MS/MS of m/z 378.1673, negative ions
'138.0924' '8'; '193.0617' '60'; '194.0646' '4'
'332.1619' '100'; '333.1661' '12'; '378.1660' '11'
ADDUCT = [M+HCOO]-
CANDIDATE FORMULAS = C17H23N3O4 (+0.7 ppm), C18H24FN3S (+4.8 ppm), C8H22F3N9S (+6.0 ppm), C20H25ClFN (+9.4 ppm); 32 CHNOPSFCl formulas within 10 ppm
FORMULA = C17H23N3O4
NEUTRAL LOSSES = CH2O2 (formic acid from the adduct) to 332.1619
GROUPS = lactam; urea; benzene ring
SMILES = CC(C)(C)N1CC(NC(=O)NCc2ccc3c(c2)OCO3)CC1=O
INSTRUMENT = Bruker timsTOF Pro 2
COLLISION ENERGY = 20 eV
CCS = 198.3
